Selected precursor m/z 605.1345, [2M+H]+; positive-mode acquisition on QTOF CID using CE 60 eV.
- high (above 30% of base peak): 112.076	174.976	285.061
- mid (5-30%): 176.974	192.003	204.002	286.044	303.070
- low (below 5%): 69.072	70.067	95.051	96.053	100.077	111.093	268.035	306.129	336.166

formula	C13H13ClF2N2O2
name	2-chloro-3,6-difluoro-N-{[(2R)-6-oxopiperidin-2-yl]methyl}benzamide
smiles	O=C1CCCC(CNC(=O)c2c(F)ccc(F)c2Cl)N1
